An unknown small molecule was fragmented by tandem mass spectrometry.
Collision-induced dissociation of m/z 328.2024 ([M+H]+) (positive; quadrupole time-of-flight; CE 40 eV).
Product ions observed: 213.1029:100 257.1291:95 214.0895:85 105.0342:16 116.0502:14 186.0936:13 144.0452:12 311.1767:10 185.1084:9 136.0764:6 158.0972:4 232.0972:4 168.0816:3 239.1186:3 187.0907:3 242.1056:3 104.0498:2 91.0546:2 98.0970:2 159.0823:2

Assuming [M+H]+, what neutral mass results? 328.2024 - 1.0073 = 327.1951 Da.
Accurate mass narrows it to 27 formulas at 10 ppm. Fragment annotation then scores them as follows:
C12H25N9S -0.7 ppm, 61%
C19H25N3O2 +1.4 ppm, 76%
C9H23F2N9O2 +2.6 ppm, 59%
C11H29N5O4S +3.4 ppm, 58%
C12H22FN9O +6.1 ppm, 66%
A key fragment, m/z 186.0936, matches C12H12NO+ derived from C19H25N3O2 and has no counterpart in C12H22FN9O.
Most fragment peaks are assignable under C19H25N3O2, so it is kept (+1.4 ppm, RDBE 9).
Sub-formulas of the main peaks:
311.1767 C19H23N2O2+, loss of ammonia (H3N)
257.1291 C15H17N2O2+, loss of C4H9N
213.1029 C13H13N2O+, loss of C6H13NO
186.0936 C12H12NO+, loss of C7H14N2O
185.1084 C12H13N2+, loss of C7H13NO2
168.0816 C12H10N+, loss of C7H16N2O2
158.0972 C11H12N+, loss of C8H14N2O2
144.0452 C9H6NO+, loss of C10H20N2O
116.0502 C8H6N+, loss of C11H20N2O2
Observed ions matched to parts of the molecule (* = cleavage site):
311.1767 *CCN(CC(*)(C)C)C(=O)c1nc(-c2ccccc2)oc1C(C)C
186.0936 *c1nc(-c2ccccc2)oc1C(C)C
144.0452 *c1nc(-c2ccccc2)oc1*
Record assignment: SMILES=CC(C)c1oc(-c2ccccc2)nc1C(=O)N1CCNC(C)(C)C1; formula=C19H25N3O2
